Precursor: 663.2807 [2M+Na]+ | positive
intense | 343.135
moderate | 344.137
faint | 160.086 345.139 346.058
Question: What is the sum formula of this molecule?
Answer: C16H18F2N4O
Question: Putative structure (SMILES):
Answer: O=C(NCCc1cc(F)ccc1F)N1CCC(n2cccn2)C1
Question: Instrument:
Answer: Bruker timsTOF Pro 2
Question: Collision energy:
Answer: 40 eV
Question: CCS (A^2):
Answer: 237.9
